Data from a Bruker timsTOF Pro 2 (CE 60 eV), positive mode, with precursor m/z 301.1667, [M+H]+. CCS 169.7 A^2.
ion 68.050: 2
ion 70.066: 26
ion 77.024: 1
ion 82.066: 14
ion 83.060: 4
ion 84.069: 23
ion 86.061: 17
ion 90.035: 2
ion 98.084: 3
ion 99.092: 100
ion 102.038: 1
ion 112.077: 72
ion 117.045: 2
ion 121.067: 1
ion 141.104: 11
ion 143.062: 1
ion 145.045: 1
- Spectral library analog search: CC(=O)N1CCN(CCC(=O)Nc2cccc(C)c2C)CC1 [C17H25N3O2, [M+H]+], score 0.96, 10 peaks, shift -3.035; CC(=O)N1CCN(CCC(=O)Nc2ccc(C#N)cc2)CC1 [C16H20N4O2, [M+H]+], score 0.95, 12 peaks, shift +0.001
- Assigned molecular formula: C16H20N4O2
- If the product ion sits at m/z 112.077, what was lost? C10H11N3O
- What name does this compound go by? 3-(4-acetylpiperazin-1-yl)-N-(2-cyanophenyl)propanamide
- In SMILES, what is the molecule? CC(=O)N1CCN(CCC(=O)Nc2ccccc2C#N)CC1
